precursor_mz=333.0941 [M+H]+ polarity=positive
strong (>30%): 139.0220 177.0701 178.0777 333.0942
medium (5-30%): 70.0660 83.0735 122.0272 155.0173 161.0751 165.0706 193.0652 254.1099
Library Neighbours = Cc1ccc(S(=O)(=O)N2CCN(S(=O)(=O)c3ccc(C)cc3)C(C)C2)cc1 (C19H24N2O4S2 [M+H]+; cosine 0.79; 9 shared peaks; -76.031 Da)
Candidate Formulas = C13H20N2O4S2 (+1.1 ppm), C18H17FO3S (-4.3 ppm), C8H13ClF4N8 (-5.9 ppm), C8H18F2N6O2S2 (-9.8 ppm); 88 CHNOPSFCl formulas within 10 ppm
Formula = C13H20N2O4S2
Fragments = 178.0777 C6H14N2O2S+; 177.0701 C6H13N2O2S+; 139.0220 C7H7OS+
Rdbe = 5
Smiles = Cc1ccc(S(=O)(=O)N(CCNS(C)(=O)=O)C2CC2)cc1
Instrument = Bruker timsTOF Pro 2
Collision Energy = 20 eV
Ccs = 166.3
